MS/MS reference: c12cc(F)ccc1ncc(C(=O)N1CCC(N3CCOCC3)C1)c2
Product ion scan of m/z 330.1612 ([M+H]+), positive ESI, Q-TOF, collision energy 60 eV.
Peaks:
146.040,100 "C9H5FN+"
126.034,14 "C9H4N+"
174.035,10 "C10H5FNO+"
119.029,8
154.040,6
99.023,3
147.035,2
